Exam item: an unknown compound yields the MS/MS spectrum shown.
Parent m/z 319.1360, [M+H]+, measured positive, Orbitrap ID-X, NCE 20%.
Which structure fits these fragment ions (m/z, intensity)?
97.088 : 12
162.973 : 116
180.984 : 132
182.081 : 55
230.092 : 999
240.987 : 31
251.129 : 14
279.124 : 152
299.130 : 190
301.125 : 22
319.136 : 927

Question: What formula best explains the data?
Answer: C16H16F2N4O
Question: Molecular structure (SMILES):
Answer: O=C(NC1(C(F)F)CC1)c1nc(C2CC2)n(-c2ccccc2)n1
Question: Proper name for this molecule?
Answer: 5-cyclopropyl-N-[1-(difluoromethyl)cyclopropyl]-1-phenyl-1H-1,2,4-triazole-3-carboxamide
